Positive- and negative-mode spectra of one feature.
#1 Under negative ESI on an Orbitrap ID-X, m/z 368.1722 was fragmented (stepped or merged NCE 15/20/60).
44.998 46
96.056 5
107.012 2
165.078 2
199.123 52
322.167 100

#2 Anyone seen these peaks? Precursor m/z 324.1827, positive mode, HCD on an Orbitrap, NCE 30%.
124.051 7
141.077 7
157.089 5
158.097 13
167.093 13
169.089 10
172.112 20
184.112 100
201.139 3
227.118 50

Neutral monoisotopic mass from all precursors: 323.1740 from 368.1722 as [M+HCOO]-; 323.1754 from 324.1827 as [M+H]+.
- Elemental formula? C18H21N5O
- Product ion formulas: from the [M+HCOO]- precursor, 322.167 C18H20N5O-; 199.123 C13H15N2-; 96.056 C4H6N3-
- Tentative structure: CC1=Nc2ccccc2C12CCN(C(=O)Nc1cnn(C)c1)CC2
